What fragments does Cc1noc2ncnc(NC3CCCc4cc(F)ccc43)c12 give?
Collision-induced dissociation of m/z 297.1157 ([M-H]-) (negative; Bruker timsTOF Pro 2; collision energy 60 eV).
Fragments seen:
above 30% of base peak: 106.0409 [C5H4N3-]	122.0358 [C5H4N3O-]	147.0310 [C6H3N4O-]	148.0387 [C6H4N4O-]	149.0471 [C6H5N4O-]
5-30%: 78.0349	94.0405 [C4H4N3-]	119.0253 [C6H3N2O-]
CCS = 169.2
